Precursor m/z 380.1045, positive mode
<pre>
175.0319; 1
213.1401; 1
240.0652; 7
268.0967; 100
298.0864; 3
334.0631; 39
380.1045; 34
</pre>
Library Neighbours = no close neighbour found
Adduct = [M+H]+
Neutral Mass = 379.0975
Formula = C22H18ClNO3
Precursor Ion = C22H19ClNO3+
Smiles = CCOC(=O)C1=C(C)NC2=C(C(=O)c3ccccc32)C1c1cccc(Cl)c1
Instrument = Orbitrap ID-X
Collision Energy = NCE 20
